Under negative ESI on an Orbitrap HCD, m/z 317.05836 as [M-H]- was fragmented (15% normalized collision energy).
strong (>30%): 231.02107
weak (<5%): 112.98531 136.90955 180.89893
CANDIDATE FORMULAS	C17H15ClO4 (-0.8 ppm), C9H19ClN2O6S (+1.3 ppm), C16H15FN2S2 (-1.4 ppm), C18H11ClN4 (-5.0 ppm); 42 CHNOPSFCl formulas within 5 ppm
FORMULA	C17H15ClO4
FRAGMENTS	231.02107 C13H8ClO2-
RDBE	10
CLASS	Benzenoids > Benzene and substituted derivatives > Benzophenones
SMILES	O=C(c1ccc(Cl)cc1)c1ccc(OC(C)(C)C(=O)O)cc1
NAME	Fenofibric acid
